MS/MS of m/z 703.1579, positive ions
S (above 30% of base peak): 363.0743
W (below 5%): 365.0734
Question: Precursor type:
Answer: [2M+Na]+
Question: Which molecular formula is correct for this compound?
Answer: C13H16N4O5S
Question: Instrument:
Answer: Bruker timsTOF Pro 2
Question: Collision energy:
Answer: stepped 20/40/60 eV
Question: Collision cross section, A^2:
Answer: 256.7
